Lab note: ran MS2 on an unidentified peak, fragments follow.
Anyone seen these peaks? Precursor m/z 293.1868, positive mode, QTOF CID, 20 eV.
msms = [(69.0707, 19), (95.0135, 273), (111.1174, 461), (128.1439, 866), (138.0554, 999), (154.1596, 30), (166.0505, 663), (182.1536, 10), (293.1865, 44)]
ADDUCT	[M+H]+
NEUTRAL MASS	292.1787
PRECURSOR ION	C16H25N2O3+
FRAGMENTS	166.0505 C8H8NO3+, 138.0554 C7H8NO2+, 128.1439 C8H18N+
FORMULA	C16H24N2O3
RDBE	6
GROUPS	amide, furan, long alkyl chain
SMILES	CC(NC(=O)c1ccoc1)C(=O)NC1CCCCCCC1
